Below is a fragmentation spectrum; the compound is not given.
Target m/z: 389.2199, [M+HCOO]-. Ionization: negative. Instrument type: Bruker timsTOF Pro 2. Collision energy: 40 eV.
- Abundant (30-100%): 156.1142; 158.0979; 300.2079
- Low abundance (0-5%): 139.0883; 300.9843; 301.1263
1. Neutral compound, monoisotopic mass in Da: 344.2212
2. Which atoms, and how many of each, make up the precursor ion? C20H29N4O4-
3. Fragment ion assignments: 300.2079 C18H26N3O-; 158.0979 C11H12N-; 156.1142 C7H14N3O-
4. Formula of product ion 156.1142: C7H14N3O-
5. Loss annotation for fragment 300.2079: C2H3NO3
6. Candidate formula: C19H28N4O2
7. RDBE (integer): 8
8. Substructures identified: urea, benzene ring, piperidine
9. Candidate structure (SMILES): C(N)(=O)NCC1CCCN(C(=O)NC2CCCCc3ccccc32)C1
